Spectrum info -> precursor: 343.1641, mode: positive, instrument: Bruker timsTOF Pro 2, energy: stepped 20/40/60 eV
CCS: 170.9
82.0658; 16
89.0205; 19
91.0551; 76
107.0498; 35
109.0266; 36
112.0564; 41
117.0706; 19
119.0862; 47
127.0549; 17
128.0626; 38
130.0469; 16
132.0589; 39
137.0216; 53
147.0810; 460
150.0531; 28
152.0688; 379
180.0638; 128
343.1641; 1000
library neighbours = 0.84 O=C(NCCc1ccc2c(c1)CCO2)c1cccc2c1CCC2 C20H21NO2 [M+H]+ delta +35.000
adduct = [M+H]+
formula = C17H21F3N2O2
fragments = 180.0638 C7H9F3NO+; 152.0688 C6H9F3N+; 147.0810 C10H11O+
smiles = CN1CC(C(=O)NCCc2ccc3c(c2)CCO3)C(C(F)(F)F)C1
